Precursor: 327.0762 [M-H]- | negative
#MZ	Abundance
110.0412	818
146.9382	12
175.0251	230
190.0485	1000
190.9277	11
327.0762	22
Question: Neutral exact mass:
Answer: 328.0835
Question: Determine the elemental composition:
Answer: C15H12F4N2O2
Question: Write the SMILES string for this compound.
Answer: c1c(C(F)(F)F)ccc(OC)c1NC(=O)Nc1ccccc1F
Question: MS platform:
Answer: Orbitrap ID-X
Question: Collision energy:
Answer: 20% (normalized)
